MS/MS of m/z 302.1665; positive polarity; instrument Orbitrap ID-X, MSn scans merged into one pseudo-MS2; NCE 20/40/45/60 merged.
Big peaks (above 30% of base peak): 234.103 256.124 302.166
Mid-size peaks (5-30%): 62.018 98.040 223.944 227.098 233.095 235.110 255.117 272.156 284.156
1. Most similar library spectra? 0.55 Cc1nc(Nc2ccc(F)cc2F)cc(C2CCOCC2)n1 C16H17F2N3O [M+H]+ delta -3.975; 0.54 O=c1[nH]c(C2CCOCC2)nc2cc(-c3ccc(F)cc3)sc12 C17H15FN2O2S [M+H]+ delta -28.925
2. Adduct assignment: [M+H]+
3. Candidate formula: C17H20FN3O
4. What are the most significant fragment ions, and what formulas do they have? 284.156 C17H19FN3+; 272.156 C16H19FN3+; 256.124 C15H15FN3+; 234.103 C15H12N3+; 227.098 C14H12FN2+
5. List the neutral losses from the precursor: H2O (water) to 284.156; CH2O (formaldehyde) to 272.156
6. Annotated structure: Cc1ccc(C)c(Nc2ncnc(C3CCOCC3)c2F)c1
